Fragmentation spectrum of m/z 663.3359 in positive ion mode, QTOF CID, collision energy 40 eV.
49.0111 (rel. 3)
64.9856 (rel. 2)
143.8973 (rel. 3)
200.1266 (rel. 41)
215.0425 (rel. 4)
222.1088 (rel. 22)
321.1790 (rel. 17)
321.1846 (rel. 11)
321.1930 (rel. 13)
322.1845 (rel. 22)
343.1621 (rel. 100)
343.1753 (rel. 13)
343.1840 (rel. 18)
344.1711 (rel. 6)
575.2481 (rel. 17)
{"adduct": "[2M+Na]+", "formula": "C17H24N2O4", "fragments": "343.1621 C17H24N2NaO4+", "smiles": "Cc1cc(C)c(C(=O)N2CCC(C3CCC(C(=O)O)O3)CC2)[nH]1"}
